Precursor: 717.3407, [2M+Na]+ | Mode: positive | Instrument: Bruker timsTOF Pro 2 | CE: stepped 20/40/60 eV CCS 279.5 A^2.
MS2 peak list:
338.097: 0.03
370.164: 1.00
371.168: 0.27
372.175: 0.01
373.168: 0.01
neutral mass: 347.1746
formula: C20H21N5O
fragments: 370.164 C20H21N5NaO+
